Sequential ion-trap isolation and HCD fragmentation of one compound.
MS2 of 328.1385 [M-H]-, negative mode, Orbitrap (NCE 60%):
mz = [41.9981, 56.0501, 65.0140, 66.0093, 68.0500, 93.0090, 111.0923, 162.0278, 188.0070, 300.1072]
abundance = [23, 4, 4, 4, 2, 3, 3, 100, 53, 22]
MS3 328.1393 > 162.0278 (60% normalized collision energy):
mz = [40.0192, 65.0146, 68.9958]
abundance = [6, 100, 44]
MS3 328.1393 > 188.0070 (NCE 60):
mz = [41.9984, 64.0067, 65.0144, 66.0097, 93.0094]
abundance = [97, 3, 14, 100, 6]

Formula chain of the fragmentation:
C14H17F3N5O- -(C9H14N2O)-> C5H3F3N3-
C14H17F3N5O- -(C8H16N2)-> C6HF3N3O-
- Top-ranked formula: C14H18F3N5O
- Name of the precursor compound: 4-cyclobutyl-N-[6-(trifluoromethyl)pyrimidin-4-yl]piperazine-1-carboxamide
- Putative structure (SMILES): O=C(Nc1cc(C(F)(F)F)ncn1)N1CCN(C2CCC2)CC1
